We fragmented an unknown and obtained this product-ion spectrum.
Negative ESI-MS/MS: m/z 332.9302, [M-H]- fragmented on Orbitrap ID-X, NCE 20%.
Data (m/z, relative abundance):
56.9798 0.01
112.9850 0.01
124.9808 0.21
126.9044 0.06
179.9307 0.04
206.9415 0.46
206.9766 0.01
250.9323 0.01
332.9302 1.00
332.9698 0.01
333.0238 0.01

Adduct [M-H]- -> M = 332.9302 + 1.0073 = 333.9375 Da
The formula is C8H7IN4OS (-3.2 ppm, RDBE 7).
Annotated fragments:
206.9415 C4H4IN2-, loss of C4H2N2OS
126.9044 I-, loss of C8H6N4OS; iodide
124.9808 C4HN2OS-, loss of C4H5IN2
Note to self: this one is n1(C)ncc(I)c1C(=O)Nc1nccs1, C8H7IN4OS.
